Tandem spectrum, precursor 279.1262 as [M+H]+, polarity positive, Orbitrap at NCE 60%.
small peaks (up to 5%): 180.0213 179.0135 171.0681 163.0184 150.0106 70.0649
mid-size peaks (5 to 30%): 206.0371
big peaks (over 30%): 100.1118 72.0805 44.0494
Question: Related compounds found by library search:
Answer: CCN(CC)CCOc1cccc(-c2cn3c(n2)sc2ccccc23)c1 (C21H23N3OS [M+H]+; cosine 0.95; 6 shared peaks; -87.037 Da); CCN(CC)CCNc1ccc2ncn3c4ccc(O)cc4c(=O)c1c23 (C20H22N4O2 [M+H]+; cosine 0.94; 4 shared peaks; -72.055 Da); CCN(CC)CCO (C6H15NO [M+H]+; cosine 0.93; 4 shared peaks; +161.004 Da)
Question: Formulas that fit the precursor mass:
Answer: C12H22O5S (+0.5 ppm), C15H19ClN2O (+1.2 ppm), C13H18N4OS (-4.3 ppm); 11 CHNOPSFCl formulas within 5 ppm
Question: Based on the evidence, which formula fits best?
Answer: C15H19ClN2O
Question: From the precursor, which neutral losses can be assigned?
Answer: C4H11N (diethylamine) to 206.0371
Question: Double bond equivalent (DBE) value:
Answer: 7
Question: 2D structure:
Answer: n1cccc2c(Cl)ccc(OCCN(CC)CC)c12
